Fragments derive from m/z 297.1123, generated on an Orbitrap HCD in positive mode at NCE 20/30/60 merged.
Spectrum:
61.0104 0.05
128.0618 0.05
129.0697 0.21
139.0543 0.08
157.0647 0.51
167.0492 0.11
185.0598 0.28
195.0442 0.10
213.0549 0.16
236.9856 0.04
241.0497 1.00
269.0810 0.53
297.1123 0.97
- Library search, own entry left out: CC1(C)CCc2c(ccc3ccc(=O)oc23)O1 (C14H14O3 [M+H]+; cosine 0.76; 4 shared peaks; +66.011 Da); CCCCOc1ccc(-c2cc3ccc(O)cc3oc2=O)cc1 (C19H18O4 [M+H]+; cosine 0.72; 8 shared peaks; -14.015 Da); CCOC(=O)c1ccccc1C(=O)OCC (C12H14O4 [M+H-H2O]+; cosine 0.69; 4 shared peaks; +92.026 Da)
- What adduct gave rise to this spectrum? [M+H-H2O]+
- Formula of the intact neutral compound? C18H18O5
- Annotation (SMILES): c1(OCC)ccc(C(=O)c2ccccc2C(=O)O)cc1OCC
